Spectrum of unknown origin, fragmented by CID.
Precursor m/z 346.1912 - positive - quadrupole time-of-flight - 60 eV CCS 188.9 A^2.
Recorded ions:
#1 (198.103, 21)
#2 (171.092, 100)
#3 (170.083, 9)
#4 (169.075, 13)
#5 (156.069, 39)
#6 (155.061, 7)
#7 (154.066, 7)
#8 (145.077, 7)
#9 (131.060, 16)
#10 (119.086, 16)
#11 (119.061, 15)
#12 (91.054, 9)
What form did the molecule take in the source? [M+H]+. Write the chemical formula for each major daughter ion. 198.103 C12H12N3+, 171.092 C11H11N2+, 156.069 C10H8N2+. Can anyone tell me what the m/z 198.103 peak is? C12H12N3+. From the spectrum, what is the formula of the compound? C22H23N3O. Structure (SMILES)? CC(C(=O)N1CC=C(c2c[nH]c3ncccc23)CC1)c1cccc(C)c1.
